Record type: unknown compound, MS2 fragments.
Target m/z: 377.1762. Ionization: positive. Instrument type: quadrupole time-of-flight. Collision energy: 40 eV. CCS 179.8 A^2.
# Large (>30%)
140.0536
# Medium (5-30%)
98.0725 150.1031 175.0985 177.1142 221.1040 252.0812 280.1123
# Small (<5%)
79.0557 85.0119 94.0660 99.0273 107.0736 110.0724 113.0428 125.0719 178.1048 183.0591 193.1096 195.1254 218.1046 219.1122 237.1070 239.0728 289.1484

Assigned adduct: [M+H]+. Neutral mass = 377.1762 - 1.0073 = 376.1689 Da.
formula_candidates=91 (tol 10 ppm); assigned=C17H24N6O2S; error=+2.1 ppm; rdbe=9
Explained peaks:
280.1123 C13H18N3O2S+, loss of C4H7N3
252.0812 C11H14N3O2S+, loss of C6H11N3
221.1040 C10H13N4O2+, loss of C7H12N2S
177.1142 C9H13N4+, loss of C8H12N2O2S
175.0985 C9H11N4+, loss of C8H14N2O2S
150.1031 C8H12N3+, loss of C9H13N3O2S
140.0536 C7H10NS+, loss of C10H15N5O2
The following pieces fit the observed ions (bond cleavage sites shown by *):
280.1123 *CCCC(NC(=O)NCc1nc(C(C)C)cs1)C(*)=O
252.0812 *CC(NC(=O)NCc1nc(C(C)C)cs1)C(*)=O
221.1040 *C(=O)NC1CCCN(c2ccn(C)n2)C1=O
140.0536 *Cc1nc(C(C)C)cs1
Name: 1-[1-(1-methyl-1H-pyrazol-3-yl)-2-oxopiperidin-3-yl]-3-{[4-(propan-2-yl)-1,3-thiazol-2-yl]methyl}urea; Formula: C17H24N6O2S; SMILES: CC(C)c1csc(CNC(=O)NC2CCCN(c3ccn(C)n3)C2=O)n1
